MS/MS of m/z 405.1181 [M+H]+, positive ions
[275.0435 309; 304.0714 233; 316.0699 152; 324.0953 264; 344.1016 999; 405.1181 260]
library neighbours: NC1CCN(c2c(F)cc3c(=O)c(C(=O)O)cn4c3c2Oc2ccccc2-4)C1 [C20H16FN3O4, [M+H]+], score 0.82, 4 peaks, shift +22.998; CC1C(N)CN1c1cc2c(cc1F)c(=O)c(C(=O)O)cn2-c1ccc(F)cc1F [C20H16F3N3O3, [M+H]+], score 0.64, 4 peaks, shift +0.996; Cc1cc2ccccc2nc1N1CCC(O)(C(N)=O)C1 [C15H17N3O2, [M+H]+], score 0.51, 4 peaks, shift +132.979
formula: C19H15F3N4O3
rdbe: 13
class: Naphthyridines
groups: carboxylic acid, primary amine, benzene ring, pyridine, pyrrolidine, aryl fluoride
name: Tosufloxacin
smiles: NC1CCN(c2nc3c(cc2F)c(=O)c(C(=O)O)cn3-c2ccc(F)cc2F)C1
instrument: Orbitrap ID-X
collision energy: 45% (normalized)
